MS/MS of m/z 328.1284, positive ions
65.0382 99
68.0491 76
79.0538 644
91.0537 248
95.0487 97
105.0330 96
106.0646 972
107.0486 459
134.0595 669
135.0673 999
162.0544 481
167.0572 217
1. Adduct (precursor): [M+H]+
2. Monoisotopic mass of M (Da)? 327.1219
3. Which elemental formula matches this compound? C17H17N3O4
4. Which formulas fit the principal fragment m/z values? 135.0673 C8H9NO+, 134.0595 C8H8NO+, 106.0646 C7H8N+
5. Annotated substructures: amide; benzene ring; pyridine
6. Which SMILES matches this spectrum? NC(=O)COc1ccc(NC(=O)c2cc(C3CC3)[nH]c(=O)c2)cc1
7. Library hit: N-[4-(carbamoylmethoxy)phenyl]-6-cyclopropyl-2-oxo-1,2-dihydropyridine-4-carboxamide
8. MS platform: Orbitrap ID-X
9. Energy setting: NCE 60
